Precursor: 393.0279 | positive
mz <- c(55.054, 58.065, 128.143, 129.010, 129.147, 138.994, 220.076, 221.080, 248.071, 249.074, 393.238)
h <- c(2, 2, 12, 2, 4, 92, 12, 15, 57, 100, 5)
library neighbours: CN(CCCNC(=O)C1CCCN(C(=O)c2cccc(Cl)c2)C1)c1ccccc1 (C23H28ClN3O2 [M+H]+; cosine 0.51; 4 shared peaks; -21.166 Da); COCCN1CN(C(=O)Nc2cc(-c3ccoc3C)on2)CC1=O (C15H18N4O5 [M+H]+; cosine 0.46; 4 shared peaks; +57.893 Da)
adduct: [M+H]+
formula: C15H12ClF3N2O3S
precursor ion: C15H13ClF3N2O3S+
instrument: Orbitrap ID-X
collision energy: 45% (normalized)
